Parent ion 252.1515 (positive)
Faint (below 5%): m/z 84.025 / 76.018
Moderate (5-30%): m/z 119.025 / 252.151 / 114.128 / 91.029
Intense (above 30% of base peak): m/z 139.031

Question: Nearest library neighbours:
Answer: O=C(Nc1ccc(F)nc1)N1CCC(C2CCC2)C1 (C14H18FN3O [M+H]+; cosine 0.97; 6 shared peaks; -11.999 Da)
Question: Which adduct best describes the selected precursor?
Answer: [M+H]+
Question: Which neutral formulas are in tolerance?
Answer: C11H23FNO2P (-3.3 ppm), C13H18FN3O (+3.3 ppm), C12H23ClFNO (-4.0 ppm), C13H21N3S (-5.6 ppm), C16H17N3 (+7.9 ppm); 8 CHNOPSFCl formulas within 10 ppm
Question: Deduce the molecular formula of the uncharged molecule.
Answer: C13H18FN3O
Question: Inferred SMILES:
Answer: CC1CCCCN(C(=O)Nc2ccc(F)nc2)C1
Question: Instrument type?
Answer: Bruker timsTOF Pro 2
Question: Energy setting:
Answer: 20/40/60 eV combined
Question: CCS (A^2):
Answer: 160.4
